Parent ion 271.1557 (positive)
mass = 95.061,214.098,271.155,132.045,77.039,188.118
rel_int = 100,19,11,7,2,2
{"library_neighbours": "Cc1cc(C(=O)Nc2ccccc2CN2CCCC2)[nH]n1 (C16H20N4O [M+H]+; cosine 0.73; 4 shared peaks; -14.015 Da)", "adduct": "[M+H]+", "formula": "C15H18N4O", "precursor_ion": "C15H19N4O+", "smiles": "Cn1ccnc1CNc1ccccc1C(=O)NC1CC1", "name": "N-cyclopropyl-2-{[(1-methyl-1H-imidazol-2-yl)methyl]amino}benzamide", "instrument": "Bruker timsTOF Pro 2", "collision_energy": "stepped 20/40/60 eV", "ccs": "163.4"}
